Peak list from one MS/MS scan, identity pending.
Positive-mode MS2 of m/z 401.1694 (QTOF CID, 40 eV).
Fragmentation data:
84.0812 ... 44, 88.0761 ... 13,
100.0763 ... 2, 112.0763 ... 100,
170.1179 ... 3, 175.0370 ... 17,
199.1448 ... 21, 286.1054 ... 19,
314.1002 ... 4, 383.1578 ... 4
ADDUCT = [M+H]+
NEUTRAL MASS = 400.1610
FRAGMENTS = 199.1448 C10H19N2O2+, 112.0763 C6H10NO+, 84.0812 C5H10N+
DIAGNOSTIC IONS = 100.0763 = methylene-morpholinium, 84.0812 = tetrahydropyridinium (piperidine type)
FORMULA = C19H23F3N2O4
RDBE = 8
GROUPS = amide, benzene ring, piperidine, morpholine, trifluoromethyl
NAME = 1-[3-(morpholine-4-carbonyl)piperidin-1-yl]-2-[4-(trifluoromethoxy)phenyl]ethan-1-one
SMILES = O=C(C1CCCN(C(=O)Cc2ccc(OC(F)(F)F)cc2)C1)N1CCOCC1
